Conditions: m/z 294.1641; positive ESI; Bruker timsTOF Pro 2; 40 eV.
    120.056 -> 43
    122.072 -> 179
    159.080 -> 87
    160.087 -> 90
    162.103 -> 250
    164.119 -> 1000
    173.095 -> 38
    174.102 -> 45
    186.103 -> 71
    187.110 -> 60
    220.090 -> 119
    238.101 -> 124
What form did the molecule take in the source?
[M+H]+
Formulas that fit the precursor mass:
C15H23N3OS (+2.2 ppm), C20H20FN (-3.9 ppm), C12H27N3OS2 (-9.3 ppm); 18 CHNOPSFCl formulas within 10 ppm
Suggest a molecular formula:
C15H23N3OS
Which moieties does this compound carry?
amide, thioether, pyridine, pyrrolidine
Inferred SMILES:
CC(C)(C)SCC(=O)Nc1cccnc1N1CCCC1
